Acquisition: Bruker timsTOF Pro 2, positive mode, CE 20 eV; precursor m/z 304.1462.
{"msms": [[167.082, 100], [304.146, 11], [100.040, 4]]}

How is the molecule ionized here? [M+H]+. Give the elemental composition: C16H18FN3O2. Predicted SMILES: CC(C)c1nnc(CCC(=O)N2CCc3ccc(F)cc32)o1.
